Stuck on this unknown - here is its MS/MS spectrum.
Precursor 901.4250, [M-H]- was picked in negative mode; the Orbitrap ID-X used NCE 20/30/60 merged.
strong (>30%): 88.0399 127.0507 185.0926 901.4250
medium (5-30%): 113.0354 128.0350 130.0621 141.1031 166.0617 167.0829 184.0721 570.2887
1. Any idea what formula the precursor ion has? C37H61N10O16-
2. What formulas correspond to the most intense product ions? 570.2887 C24H40N7O9-; 185.0926 C8H13N2O3-; 167.0829 C8H11N2O2-; 141.1031 C7H13N2O-; 128.0350 C5H6NO3-; 88.0399 C3H6NO2-
3. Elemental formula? C37H62N10O16
4. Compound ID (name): Rhodopsin Epitope Tag
5. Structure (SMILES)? CC(NC(=O)C1CCCN1C(=O)C(C)NC(=O)C(NC(=O)C(CCC(N)=O)NC(=O)C(CO)NC(=O)C(NC(=O)C(CCC(=O)O)NC(=O)C(N)C(C)O)C(C)O)C(C)C)C(=O)O
